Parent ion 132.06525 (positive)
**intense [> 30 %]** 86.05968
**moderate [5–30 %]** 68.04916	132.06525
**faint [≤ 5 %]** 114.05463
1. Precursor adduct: [M+H]+
2. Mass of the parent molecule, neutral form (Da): 131.0582
3. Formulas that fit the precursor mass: C5H9NO3 (-2.1 ppm)
4. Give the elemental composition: C5H9NO3
5. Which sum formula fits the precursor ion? C5H10NO3+
6. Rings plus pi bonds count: 2
7. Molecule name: L-Hydroxyproline
8. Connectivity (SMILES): O=C(O)C1CC(O)CN1
9. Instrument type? Orbitrap ID-X
10. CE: 20% (normalized)
